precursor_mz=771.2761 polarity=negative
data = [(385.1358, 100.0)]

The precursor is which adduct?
[2M-H]-
Composition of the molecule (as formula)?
C19H22N4O3S
Which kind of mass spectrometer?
Bruker timsTOF Pro 2
Energy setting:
20 eV
CCS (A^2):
283.5
